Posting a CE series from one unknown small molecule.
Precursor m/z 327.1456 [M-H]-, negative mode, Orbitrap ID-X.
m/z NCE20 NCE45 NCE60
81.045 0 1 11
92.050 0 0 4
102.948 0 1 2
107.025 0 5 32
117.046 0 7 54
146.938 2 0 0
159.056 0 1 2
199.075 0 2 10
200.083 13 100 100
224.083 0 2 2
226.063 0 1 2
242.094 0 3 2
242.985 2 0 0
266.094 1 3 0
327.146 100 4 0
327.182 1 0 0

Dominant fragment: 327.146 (C17H19N4O3-) at low energy, 200.083 (C11H10N3O-) at high energy.
fragments: 200.083 C11H10N3O-; 107.025 C5H3N2O-; 81.045 C4H5N2-
formula: C17H20N4O3
smiles: Cc1cc(=O)nc(-c2ccc(NC(=O)CC3COCCN3)cc2)[nH]1
